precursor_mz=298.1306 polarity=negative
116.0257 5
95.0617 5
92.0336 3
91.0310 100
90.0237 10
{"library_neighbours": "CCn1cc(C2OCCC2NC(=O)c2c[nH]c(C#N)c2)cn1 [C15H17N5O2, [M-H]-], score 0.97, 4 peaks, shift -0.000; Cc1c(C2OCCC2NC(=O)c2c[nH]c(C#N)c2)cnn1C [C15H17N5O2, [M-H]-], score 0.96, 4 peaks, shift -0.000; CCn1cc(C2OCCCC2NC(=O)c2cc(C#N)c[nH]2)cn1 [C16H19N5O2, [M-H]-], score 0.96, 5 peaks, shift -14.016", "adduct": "[M-H]-", "candidate_formulas": "C11H22FNO7 (-0.5 ppm), C15H17N5O2 (-1.2 ppm), C9H23Cl2N7 (-4.4 ppm), C9H22ClN5O4 (+6.2 ppm); 23 CHNOPSFCl formulas within 10 ppm", "formula": "C15H17N5O2", "name": "4-cyano-N-[(2R,3S)-2-(1-ethyl-1H-pyrazol-4-yl)oxolan-3-yl]-1H-pyrrole-2-carboxamide", "smiles": "CCn1cc(C2OCCC2NC(=O)c2cc(C#N)c[nH]2)cn1", "instrument": "Bruker timsTOF Pro 2", "collision_energy": "60 eV", "ccs": "175.8"}
